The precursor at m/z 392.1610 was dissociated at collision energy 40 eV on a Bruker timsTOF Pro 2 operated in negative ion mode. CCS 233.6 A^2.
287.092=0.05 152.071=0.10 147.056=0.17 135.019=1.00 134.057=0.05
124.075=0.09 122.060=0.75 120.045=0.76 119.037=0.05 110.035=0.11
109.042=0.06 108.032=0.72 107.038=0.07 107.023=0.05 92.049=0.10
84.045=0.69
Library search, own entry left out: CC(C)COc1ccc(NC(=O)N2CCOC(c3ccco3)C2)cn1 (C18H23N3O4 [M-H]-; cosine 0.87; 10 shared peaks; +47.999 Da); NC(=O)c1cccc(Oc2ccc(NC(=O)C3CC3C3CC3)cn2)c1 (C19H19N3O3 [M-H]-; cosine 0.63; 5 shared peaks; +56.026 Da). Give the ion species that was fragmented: [M-H]-. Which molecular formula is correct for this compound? C22H23N3O4. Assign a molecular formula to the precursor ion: C22H22N3O4-. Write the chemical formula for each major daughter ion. 135.019 C6H3N2O2-, 122.060 C7H8NO-, 120.045 C7H6NO-. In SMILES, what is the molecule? O=C(Nc1ccc(OCCc2ccccc2)nc1)N1CCOC(c2ccco2)C1.
